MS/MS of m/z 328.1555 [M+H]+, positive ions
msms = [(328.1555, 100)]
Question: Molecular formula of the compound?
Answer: C20H17N5
Question: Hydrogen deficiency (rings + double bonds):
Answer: 15
Question: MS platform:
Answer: Orbitrap ID-X
Question: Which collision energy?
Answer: NCE 20%
